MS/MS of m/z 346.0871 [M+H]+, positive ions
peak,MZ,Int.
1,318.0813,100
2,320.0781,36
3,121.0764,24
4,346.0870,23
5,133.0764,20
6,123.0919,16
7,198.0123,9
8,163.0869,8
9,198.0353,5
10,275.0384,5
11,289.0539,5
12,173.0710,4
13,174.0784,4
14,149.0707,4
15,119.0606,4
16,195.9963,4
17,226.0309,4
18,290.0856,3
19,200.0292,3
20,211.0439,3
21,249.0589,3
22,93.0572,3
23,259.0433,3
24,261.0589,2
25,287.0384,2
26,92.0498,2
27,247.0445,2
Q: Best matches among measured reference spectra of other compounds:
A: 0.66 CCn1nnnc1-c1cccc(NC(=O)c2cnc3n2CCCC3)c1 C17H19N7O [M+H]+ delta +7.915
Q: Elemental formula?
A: C16H13ClFN5O
Q: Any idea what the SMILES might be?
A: CN(Cc1ccccn1)C(=O)c1cn(-c2cccc(Cl)c2F)nn1
Q: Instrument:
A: Bruker timsTOF Pro 2
Q: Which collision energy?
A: 20 eV
Q: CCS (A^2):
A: 180.3
